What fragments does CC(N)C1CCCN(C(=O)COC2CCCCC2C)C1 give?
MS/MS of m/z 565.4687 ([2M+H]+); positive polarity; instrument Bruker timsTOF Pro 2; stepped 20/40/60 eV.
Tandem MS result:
#MZ, int, Annotation
112.112, 22, C7H14N+
170.118, 77, C9H16NO2+
187.145, 294, C9H19N2O2+
283.238, 1000, C16H31N2O2+
